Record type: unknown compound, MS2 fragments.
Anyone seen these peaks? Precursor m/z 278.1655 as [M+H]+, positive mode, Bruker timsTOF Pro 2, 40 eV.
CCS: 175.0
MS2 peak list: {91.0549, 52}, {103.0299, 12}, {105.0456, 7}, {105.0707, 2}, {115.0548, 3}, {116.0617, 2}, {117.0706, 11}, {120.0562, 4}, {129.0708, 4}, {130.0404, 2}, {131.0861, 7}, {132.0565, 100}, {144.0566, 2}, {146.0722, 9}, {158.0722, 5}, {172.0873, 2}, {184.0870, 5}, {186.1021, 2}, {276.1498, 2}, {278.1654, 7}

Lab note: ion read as [M+H]+, so M = 278.1655 - 1.0073 = 277.1582 Da.
My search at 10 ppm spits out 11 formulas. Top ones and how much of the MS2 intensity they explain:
C18H19N3 +1.2 ppm, 99%
C8H17F2N9 +2.6 ppm, 41%
C15H20FN3O -2.9 ppm, 96%
C10H23N5O2S +3.5 ppm, 5%
C17H24ClN -5.4 ppm, 34%
Fragments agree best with C18H19N3, which has 11 rings plus double bonds and a +1.2 ppm error.
Identify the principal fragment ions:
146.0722 C8H8N3+, loss of C10H12
132.0565 C7H6N3+, loss of C11H14
117.0706 C9H9+, loss of C9H11N3
103.0299 C6H3N2+, loss of C12H17N
91.0549 C7H7+, loss of C11H13N3; benzyl/tropylium
Assign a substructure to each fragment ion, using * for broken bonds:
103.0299 *c1ccc(C#N)cn1
91.0549 *Cc1ccccc1
Compound: 6-(4-benzylpiperidin-1-yl)pyridine-3-carbonitrile. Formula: C18H19N3. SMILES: N#Cc1ccc(N2CCC(Cc3ccccc3)CC2)nc1.
